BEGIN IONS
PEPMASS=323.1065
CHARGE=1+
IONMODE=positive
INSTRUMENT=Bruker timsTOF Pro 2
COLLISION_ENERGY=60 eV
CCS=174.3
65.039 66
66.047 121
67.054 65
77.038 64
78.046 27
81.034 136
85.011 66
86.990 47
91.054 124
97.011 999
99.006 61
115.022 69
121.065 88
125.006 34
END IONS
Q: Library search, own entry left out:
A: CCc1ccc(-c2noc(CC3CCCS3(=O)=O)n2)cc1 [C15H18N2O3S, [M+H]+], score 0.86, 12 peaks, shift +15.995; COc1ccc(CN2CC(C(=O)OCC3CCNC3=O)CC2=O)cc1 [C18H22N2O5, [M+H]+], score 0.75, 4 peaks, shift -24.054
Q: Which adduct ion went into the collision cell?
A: [M+H]+
Q: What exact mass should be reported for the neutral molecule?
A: 322.0987
Q: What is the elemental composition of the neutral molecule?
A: C15H18N2O4S
Q: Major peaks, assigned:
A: 121.065 C8H9O+, 91.054 C7H7+, 66.047 C5H6+
Q: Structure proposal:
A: COc1cc(C)cc(-c2noc(CC3CCCS3(=O)=O)n2)c1
